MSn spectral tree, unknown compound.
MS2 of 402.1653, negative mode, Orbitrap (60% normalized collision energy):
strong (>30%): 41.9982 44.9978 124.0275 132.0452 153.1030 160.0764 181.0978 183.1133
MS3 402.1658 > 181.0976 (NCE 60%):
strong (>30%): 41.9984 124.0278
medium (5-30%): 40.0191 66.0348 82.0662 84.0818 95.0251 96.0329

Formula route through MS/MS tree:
C20H24N3O6- -(C11H11NO4)-> C9H13N2O2-
- Precursor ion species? [M+HCOO]-
- Write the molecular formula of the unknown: C19H23N3O4
- What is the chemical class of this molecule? Organoheterocyclic compounds > Indoles and derivatives > Pyrroloindoles
- Structure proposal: CC(=O)N1c2ccccc2C2(O)CC3C(=O)NC(CC(C)C)C(=O)N3C12
- Best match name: Protubonine A
